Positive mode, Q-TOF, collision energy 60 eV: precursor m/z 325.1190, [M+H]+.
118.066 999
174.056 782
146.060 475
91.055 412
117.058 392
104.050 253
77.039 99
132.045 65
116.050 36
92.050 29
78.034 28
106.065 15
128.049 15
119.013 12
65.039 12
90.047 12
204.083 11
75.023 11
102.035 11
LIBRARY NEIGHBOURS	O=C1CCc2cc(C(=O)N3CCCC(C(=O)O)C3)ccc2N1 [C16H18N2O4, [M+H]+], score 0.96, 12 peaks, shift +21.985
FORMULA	C18H16N2O4
SMILES	COC(=O)c1cccc(NC(=O)c2ccc3c(c2)CCC(=O)N3)c1
